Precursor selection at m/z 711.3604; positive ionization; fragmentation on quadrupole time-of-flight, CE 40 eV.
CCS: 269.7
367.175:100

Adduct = [2M+Na]+
Neutral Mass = 344.1848
Formula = C18H24N4O3
Fragments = 367.175 C18H24N4NaO3+
